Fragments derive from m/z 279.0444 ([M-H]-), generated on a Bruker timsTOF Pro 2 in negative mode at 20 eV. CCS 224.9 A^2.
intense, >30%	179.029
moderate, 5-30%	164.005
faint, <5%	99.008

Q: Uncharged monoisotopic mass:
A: 280.0518
Q: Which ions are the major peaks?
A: 179.029 C8H7N2OS-; 164.005 C7H4N2OS-
Q: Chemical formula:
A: C12H12N2O4S
Q: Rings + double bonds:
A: 8
Q: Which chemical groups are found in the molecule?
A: carboxylic acid, amide, methoxy, benzene ring, thiazole
Q: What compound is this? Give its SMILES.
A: COc1ccc2nc(NC(=O)CCC(=O)O)sc2c1
